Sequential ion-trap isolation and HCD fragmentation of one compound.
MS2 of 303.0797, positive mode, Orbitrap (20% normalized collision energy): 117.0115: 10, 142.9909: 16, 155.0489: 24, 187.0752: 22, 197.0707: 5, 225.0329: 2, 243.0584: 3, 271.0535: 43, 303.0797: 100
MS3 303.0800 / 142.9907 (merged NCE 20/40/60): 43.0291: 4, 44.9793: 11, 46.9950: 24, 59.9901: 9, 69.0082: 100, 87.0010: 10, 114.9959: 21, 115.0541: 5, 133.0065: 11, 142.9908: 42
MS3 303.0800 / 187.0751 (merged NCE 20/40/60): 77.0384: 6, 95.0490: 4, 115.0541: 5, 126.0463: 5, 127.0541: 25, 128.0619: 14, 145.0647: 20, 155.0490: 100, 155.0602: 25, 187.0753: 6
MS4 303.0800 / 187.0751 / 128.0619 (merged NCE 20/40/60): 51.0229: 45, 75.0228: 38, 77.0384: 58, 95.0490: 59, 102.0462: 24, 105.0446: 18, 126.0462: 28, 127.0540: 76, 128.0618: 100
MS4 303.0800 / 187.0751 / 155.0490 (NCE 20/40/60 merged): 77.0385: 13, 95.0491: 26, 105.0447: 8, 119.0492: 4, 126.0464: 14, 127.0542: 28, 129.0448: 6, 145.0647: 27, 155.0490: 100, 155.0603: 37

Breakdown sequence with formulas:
C15H15N2O3S+, minus C3H4N2OS gives C12H11O2+, minus C2H3O2 gives C10H8+
C15H15N2O3S+, minus C3H4N2OS gives C12H11O2+, minus CH4O gives C11H7O+
Give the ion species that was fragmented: [M+H]+. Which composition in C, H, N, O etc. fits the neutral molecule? C15H14N2O3S. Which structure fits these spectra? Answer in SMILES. COC(=O)C1=C(C)N=C2SCC(=O)N2C1c1ccccc1.
